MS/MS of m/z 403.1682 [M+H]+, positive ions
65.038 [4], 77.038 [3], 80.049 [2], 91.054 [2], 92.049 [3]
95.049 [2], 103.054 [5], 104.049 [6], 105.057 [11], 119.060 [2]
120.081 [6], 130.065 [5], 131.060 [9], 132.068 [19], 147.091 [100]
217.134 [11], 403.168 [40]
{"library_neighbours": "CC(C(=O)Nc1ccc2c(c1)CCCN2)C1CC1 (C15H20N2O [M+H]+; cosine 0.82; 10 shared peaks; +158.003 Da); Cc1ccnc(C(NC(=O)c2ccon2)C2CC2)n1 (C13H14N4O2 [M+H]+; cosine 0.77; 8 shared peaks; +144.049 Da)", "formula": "C21H26N2O4S", "fragments": "217.134 C13H17N2O+, 147.091 C9H11N2+, 105.057 C7H7N+", "diagnostic_ions": "91.054 = benzyl/tropylium, 77.038 = phenyl", "smiles": "COc1ccc(S(=O)(=O)Nc2ccc3c(c2)CCCN3C(=O)C(C)C)cc1C", "instrument": "Orbitrap ID-X, MSn scans merged into one pseudo-MS2", "collision_energy": "NCE 20/30/40/60 merged"}
